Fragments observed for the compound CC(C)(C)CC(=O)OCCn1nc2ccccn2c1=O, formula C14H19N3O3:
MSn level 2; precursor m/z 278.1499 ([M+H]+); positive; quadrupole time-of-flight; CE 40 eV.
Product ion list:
71.086 37 C5H11+
78.034 101
93.045 495
99.081 43 C6H11O+
107.061 83
119.061 145
121.040 42
134.071 62 C7H8N3+
136.052 178 C6H6N3O+
162.067 999 C8H8N3O+
180.078 374 C8H10N3O2+
Collision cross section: 163.2
